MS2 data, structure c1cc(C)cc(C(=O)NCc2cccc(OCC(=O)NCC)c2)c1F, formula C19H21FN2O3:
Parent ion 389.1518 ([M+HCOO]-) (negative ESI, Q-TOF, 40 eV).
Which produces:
147.093 100 C9H11N2-, 285.141 88 C17H18FN2O-, 265.136 80, 175.089 79, 109.046 60 C7H6F-, 148.042 59, 258.093 50 C15H13FNO2-, 238.088 27 C15H12NO2-, 120.045 22 C7H6NO-, 233.091 10 C12H13N2O3-, 237.081 8, 263.121 7, 176.088 7, 344.153 7, 146.050 4, 343.144 4 C19H20FN2O3-
CCS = 189.6
